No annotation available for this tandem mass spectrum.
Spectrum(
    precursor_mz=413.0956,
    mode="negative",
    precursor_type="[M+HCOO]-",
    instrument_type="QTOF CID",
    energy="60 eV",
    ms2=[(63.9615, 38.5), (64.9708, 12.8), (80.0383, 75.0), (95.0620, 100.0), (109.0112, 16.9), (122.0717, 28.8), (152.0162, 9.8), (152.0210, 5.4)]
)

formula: C15H20N4O3S2
smiles: Cn1cc(C2CS(=O)(=O)CCN2C(=O)NCCc2ccsc2)cn1
name: 3-(1-methyl-1H-pyrazol-4-yl)-1,1-dioxo-N-[2-(thiophen-3-yl)ethyl]-1lambda6-thiomorpholine-4-carboxamide
